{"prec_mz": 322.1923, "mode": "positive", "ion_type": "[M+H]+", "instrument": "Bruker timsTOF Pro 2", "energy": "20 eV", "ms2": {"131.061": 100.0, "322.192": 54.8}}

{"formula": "C20H23N3O", "fragments": "131.061 C8H7N2+", "smiles": "c1ccc(C2(CNCc3cccc4cn[nH]c34)CCOCC2)cc1"}
